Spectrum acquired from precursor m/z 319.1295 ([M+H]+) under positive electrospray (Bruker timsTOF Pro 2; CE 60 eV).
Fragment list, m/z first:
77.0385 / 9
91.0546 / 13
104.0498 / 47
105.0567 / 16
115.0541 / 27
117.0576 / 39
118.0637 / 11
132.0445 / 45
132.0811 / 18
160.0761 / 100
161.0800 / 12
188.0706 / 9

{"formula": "C16H18N2O5", "smiles": "O=C(O)C1CN(C(=O)c2cccc(N3CCCC3=O)c2)CCO1"}
